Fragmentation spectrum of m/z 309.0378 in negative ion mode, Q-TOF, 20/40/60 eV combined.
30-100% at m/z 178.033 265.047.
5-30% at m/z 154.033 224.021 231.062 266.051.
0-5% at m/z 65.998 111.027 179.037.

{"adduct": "[M-H]-", "formula": "C13H14N2O3S2", "precursor_ion": "C13H13N2O3S2-", "groups": "carboxylic acid, amide, thiophene, thiazole", "smiles": "CCc1ccc(C(=O)NCCc2nc(C(=O)O)cs2)s1"}
